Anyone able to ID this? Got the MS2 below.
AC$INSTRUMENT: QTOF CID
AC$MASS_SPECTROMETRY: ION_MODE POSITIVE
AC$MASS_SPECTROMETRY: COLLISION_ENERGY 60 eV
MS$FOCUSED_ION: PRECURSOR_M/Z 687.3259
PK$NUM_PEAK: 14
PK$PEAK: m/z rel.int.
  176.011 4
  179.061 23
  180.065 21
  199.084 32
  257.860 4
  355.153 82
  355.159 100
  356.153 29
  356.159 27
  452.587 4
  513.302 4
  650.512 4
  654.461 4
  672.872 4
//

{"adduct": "[2M+Na]+", "fragments": "199.084 C10H12N2NaO+; 179.061 C7H12N2NaS+", "formula": "C17H24N4OS", "rdbe": "8", "smiles": "Cc1csc(C(C)CNC(=O)NCc2cccc(N(C)C)c2)n1"}
